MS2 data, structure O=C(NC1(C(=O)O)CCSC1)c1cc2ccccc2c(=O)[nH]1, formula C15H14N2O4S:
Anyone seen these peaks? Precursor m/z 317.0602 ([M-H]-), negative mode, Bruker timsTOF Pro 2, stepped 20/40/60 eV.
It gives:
>30%: 227.084 144.046
5-30%: 317.060 273.070 239.083
<5%: 186.056 116.050
